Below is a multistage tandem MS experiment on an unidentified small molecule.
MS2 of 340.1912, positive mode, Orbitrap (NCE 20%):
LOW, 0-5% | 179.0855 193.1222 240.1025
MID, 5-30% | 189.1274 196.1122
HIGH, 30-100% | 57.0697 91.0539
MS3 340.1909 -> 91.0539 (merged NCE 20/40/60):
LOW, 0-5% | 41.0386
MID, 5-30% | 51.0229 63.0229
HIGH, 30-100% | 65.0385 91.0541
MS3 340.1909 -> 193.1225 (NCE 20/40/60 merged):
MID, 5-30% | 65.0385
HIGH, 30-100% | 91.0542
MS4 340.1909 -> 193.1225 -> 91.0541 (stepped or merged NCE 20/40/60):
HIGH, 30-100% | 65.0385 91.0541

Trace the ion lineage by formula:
C21H26NO3+ -(C14H19NO3)-> C7H7+
1. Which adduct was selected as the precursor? [M+H]+
2. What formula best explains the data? C21H25NO3
3. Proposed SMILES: CC(C)(C)C(=O)CC(NC(=O)OCc1ccccc1)c1ccccc1
